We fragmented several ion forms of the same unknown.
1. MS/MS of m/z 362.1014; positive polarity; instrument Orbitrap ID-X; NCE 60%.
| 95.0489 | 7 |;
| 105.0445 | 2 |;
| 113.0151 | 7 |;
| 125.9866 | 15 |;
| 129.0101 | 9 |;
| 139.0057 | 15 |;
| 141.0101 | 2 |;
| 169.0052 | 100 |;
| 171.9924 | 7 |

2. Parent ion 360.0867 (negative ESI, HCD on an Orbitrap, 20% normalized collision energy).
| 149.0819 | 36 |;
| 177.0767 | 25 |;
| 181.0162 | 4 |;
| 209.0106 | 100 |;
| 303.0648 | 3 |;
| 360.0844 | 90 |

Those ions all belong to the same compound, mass 361.0941 from 362.1014 as [M+H]+, 361.0940 from 360.0867 as [M-H]-.
formula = C16H16ClN5O3
smiles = COc1ccc(Cl)cc1C(=O)Nc1nnc(-c2ccnn2C(C)C)o1
